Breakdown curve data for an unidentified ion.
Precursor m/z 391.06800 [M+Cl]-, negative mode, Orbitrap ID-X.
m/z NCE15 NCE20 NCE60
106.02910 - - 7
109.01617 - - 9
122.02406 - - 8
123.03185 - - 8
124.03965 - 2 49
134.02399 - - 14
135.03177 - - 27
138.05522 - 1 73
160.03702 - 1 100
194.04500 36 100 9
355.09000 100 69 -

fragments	355.09000 C16H14F3N2O4-; 194.04500 C9H8NO4-
formula	C16H15F3N2O4
smiles	COc1cn(CC(=O)Nc2cccc(C(F)(F)F)c2)c(CO)cc1=O
